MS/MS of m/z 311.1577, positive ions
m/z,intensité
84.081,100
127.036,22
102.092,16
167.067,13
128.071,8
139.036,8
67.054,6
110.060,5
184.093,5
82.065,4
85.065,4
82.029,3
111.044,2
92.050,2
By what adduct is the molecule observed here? [M+H]+. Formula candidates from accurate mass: C19H22N2S (+0.2 ppm), C16H20F2N2O2 (+3.7 ppm), C21H23Cl (+5.1 ppm), C18H27ClS (-5.7 ppm), C11H18F4N6 (-8.0 ppm); 29 CHNOPSFCl formulas within 10 ppm. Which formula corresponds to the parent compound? C16H20F2N2O2. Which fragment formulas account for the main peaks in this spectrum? 127.036 C7H5F2+, 102.092 C5H12NO+, 84.081 C5H10N+. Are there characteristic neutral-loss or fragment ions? 84.081 = tetrahydropyridinium (piperidine type). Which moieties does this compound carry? alcohol, urea, benzene ring, piperidine, aryl fluoride. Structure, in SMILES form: O=C(NCC1(c2ccc(F)cc2F)CC1)N1CCCC(O)C1. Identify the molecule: N-{[1-(2,4-difluorophenyl)cyclopropyl]methyl}-3-hydroxypiperidine-1-carboxamide. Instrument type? Bruker timsTOF Pro 2. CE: 40 eV. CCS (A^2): 168.0.
